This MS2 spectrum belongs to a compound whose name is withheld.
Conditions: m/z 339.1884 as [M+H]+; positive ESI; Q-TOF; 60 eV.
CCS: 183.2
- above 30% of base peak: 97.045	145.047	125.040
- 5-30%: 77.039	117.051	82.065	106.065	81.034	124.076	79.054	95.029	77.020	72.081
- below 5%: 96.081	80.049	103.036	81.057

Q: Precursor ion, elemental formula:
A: C18H25F2N2O2+
Q: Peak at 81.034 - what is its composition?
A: C5H5O+
Q: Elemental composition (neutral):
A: C18H24F2N2O2
Q: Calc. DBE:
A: 7
Q: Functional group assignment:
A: amide, tertiary amine, pyrrolidine, furan
Q: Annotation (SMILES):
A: C1CCN(C(CNC(=O)C2C3CC(F)(F)CC32)c2ccc(C)o2)C1
